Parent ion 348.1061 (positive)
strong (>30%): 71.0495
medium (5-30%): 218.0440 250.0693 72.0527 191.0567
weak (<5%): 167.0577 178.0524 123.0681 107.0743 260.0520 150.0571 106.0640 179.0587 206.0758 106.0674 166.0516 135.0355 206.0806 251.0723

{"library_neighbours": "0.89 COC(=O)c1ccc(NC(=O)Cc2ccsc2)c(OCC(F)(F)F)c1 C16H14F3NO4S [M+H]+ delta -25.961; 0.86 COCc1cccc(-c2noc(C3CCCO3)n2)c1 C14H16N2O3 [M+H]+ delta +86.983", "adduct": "[M+H]+", "candidate_formulas": "C15H16F3NO5 (+2.2 ppm), C21H17NO2S (+2.4 ppm), C13H16ClF2N5O2 (+8.0 ppm); 84 CHNOPSFCl formulas within 10 ppm", "formula": "C15H16F3NO5", "smiles": "COC(=O)c1ccc(NC(=O)C2CCCO2)c(OCC(F)(F)F)c1", "instrument": "Bruker timsTOF Pro 2", "collision_energy": "40 eV", "ccs": "174.2"}
